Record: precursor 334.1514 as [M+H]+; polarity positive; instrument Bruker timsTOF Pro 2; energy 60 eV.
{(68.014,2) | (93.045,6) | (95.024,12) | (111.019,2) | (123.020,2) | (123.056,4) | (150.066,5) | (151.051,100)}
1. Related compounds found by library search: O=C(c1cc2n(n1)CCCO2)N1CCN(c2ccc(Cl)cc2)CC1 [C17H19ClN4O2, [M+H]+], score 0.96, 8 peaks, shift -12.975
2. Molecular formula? C15H19N5O4
3. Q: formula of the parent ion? C15H20N5O4+
4. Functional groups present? amide; pyrazole
5. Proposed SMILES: Cn1cc(OC2COCC2NC(=O)c2cc3n(n2)CCCO3)cn1
